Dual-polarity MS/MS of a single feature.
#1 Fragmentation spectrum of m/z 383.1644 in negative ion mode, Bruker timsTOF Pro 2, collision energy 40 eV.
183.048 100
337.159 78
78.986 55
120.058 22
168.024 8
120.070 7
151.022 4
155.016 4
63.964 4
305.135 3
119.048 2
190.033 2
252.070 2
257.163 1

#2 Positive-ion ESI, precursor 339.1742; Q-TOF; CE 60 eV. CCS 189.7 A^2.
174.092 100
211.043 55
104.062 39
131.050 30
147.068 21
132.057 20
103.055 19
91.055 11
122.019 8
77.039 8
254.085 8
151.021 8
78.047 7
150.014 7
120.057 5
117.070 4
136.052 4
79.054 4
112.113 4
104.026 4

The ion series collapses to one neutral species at 338.1662 from 383.1644 as [M+HCOO]-, 338.1669 from 339.1742 as [M+H]+.
- What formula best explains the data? C17H26N2O3S
- Interpreted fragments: from the [M+H]+ precursor, 211.043 C10H11O3S+; 174.092 C11H12NO+; 147.068 C9H9NO+; 131.050 C9H7O+; 104.062 C8H8+
- Proposed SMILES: C1CCCN(CCNC(=O)c2ccc(CC)c(S(C)(=O)=O)c2)C1
- Compound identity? 4-ethyl-3-methanesulfonyl-N-[2-(piperidin-1-yl)ethyl]benzamide
